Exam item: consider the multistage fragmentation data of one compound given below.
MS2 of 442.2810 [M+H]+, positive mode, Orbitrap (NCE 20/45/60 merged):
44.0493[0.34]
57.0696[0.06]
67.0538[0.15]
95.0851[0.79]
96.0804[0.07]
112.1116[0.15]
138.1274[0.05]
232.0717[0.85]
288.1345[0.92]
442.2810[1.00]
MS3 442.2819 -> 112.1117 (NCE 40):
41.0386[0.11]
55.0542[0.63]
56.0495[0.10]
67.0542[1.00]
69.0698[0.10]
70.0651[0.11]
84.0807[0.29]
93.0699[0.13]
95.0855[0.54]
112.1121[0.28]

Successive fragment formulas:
C24H36N5O3+ -(C17H22N4O3)-> C7H14N+
{"formula": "C24H35N5O3", "smiles": "CC(C)Cn1c(=O)[nH]c(=O)c2c(C(=O)N3CCCC34CCN(C)CC4)cc(C(C)C)nc21"}
